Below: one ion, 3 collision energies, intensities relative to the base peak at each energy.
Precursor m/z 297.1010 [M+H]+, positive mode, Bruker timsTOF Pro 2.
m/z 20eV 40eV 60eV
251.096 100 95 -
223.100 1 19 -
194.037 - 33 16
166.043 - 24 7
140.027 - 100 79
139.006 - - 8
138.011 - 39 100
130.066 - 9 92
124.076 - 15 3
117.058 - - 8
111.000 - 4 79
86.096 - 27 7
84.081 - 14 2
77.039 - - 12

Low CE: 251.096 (C13H16ClN2O+) most intense. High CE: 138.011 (C7H5ClN+) most intense.
formula	C14H17ClN2O3
smiles	C1CC(N(C)C(C)C(=O)O)C(=O)N1c1ccccc1Cl
